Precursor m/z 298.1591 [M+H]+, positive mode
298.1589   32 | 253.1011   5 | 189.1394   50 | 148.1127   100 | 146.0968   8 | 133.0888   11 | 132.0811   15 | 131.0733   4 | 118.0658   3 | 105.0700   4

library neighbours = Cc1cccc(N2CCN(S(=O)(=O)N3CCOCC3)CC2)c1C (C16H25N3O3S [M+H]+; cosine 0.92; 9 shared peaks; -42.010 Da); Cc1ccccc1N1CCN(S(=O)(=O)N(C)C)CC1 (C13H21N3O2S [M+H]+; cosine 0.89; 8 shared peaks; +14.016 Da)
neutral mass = 297.1511
candidate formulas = C11H24FN3O3S (-1.4 ppm), C14H23N3O2S (+2.4 ppm), C13H25ClFNO3 (+3.8 ppm), C16H21F2NO2 (-7.4 ppm); 21 CHNOPSFCl formulas within 10 ppm
formula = C14H23N3O2S
fragments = 189.1394 C12H17N2+; 148.1127 C10H14N+; 132.0811 C9H10N+
smiles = Cc1ccc(N2CCN(S(=O)(=O)N(C)C)CC2)c(C)c1
instrument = Bruker timsTOF Pro 2
collision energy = 20/40/60 eV combined
ccs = 165.0
